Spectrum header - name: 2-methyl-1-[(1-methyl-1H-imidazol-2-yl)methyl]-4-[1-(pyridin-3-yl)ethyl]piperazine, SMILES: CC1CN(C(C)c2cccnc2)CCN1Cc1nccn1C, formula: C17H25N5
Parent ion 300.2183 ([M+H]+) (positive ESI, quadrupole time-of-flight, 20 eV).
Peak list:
95.061 54 C5H7N2+
106.066 3 C7H8N+
113.108 7 C6H13N2+
193.145 14 C10H17N4+
195.161 5 C10H19N4+
202.135 31 C12H16N3+
204.150 4 C12H18N3+
218.166 88 C13H20N3+
300.219 100 C17H26N5+
Collision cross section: 169.6
